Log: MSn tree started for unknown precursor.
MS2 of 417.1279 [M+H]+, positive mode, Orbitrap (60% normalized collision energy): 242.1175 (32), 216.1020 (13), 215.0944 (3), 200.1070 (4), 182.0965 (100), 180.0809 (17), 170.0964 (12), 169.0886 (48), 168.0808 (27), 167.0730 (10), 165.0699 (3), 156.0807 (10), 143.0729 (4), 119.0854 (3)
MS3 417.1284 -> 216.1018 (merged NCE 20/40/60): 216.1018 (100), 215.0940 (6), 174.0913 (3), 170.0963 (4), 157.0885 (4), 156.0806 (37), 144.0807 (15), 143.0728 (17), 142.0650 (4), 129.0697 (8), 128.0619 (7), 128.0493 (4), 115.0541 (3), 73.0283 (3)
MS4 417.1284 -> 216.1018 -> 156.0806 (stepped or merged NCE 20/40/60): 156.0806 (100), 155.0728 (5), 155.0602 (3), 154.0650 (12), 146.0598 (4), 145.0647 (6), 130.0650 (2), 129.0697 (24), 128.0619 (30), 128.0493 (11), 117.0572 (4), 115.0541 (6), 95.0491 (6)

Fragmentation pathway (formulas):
C21H22FN2O4S+ -(C8H8FNO2S)-> C13H14NO2+ -(C2H4O2)-> C11H10N+
Q: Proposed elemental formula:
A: C21H21FN2O4S
Q: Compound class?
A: Indoles and derivatives / Carbazoles
Q: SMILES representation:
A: c1cccc2c1c1c(n2CCC(=O)O)CCC(NS(=O)(=O)c2ccc(F)cc2)C1
Q: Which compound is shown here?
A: Ramatroban
